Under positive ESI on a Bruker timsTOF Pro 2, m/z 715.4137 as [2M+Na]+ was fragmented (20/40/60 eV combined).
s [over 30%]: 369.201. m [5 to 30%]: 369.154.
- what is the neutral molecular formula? C17H26N6O2
- Main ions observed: 369.201 C17H26N6NaO2+
- Determine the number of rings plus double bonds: 8
